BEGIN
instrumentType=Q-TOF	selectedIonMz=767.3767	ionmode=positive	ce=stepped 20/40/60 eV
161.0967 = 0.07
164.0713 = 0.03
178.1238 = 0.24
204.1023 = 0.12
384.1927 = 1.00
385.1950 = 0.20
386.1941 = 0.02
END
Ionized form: [2M+H]+
Calculate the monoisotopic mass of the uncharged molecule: 383.1845
Anyone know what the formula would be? C21H25N3O4
Major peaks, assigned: 384.1927 C21H26N3O4+, 204.1023 C12H14NO2+, 178.1238 C11H16NO+
Unsaturation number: 11
Proposed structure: COc1ccccc1C1CCN(C(=O)NCc2cccc(OCC(N)=O)c2)C1
